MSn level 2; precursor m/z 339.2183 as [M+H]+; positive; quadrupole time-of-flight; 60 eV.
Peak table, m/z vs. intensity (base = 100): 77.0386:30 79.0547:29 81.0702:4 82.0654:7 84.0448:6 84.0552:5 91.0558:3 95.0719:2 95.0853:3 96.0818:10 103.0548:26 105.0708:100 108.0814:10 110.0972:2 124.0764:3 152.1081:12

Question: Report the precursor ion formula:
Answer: C20H27N4O+
Question: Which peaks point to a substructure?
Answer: 77.0386 = phenyl
Question: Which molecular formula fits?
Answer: C20H26N4O
Question: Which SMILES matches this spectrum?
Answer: O=C(Nc1ccnn1CCc1ccccc1)C1CC1C1CCNCC1
